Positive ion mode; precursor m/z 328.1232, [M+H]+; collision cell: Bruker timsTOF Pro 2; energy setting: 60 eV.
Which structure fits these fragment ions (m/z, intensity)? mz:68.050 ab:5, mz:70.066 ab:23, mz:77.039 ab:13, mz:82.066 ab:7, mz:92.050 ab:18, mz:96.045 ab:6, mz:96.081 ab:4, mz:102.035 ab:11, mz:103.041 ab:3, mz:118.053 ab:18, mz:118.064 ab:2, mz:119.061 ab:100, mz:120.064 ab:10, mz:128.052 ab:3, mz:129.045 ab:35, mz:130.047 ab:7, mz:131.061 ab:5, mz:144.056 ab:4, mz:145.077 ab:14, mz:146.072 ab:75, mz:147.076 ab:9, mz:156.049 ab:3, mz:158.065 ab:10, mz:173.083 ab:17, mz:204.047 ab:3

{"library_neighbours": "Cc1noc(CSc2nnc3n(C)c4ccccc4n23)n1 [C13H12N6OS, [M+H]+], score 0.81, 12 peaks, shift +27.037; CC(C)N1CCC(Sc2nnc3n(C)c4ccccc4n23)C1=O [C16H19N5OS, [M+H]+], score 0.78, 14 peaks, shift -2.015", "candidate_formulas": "C12H20ClF2N3O3 (-0.6 ppm), C16H17N5OS (+1.7 ppm), C10H19F2N5O3S (-5.3 ppm), C12H17N5O6 (-6.0 ppm), C12H23ClFN3O2S (-7.4 ppm); 50 CHNOPSFCl formulas within 10 ppm", "formula": "C16H17N5OS", "smiles": "Cn1c2ccccc2n2c(SC3CCN(C4CC4)C3=O)nnc12"}
